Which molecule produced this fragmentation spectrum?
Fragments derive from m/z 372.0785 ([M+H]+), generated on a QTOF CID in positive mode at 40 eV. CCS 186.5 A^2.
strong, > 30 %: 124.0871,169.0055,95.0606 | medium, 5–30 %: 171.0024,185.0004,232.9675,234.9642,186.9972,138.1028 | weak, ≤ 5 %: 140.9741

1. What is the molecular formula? C15H18ClN3O4S
2. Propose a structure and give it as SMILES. CCN(Cc1cnn(C)c1)S(=O)(=O)c1cc2c(cc1Cl)OCCO2
